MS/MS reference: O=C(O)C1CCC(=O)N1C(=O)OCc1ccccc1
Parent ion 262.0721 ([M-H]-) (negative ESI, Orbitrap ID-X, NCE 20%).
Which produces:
135.044:100[C8H7O2-] 107.050:98[C7H7O-] 154.014:83[C6H4NO4-] 262.071:65[C13H12NO5-] 82.029:58[C4H4NO-] 110.024:50[C5H4NO2-] 151.039:36 41.998:18[CNO-]
